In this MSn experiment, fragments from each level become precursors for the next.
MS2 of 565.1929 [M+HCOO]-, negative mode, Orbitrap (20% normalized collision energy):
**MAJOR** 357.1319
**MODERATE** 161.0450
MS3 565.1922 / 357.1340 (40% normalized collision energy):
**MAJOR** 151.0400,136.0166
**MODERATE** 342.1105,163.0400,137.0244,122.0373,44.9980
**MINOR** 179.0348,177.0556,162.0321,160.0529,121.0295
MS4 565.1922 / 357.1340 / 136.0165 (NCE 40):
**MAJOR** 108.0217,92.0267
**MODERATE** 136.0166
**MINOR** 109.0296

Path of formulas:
C27H33O13-, minus C7H12O7 gives C20H21O6-, minus C13H17O3 gives C7H4O3-
FORMULA	C26H32O11
NP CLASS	Shikimates and Phenylpropanoids; Lignans
NAME	Symplocosin
SMILES	OC1C(CO)OC(Oc2ccc(C3OCC4C(c5ccc(O)c(OC)c5)OCC34)cc2OC)C(O)C1O
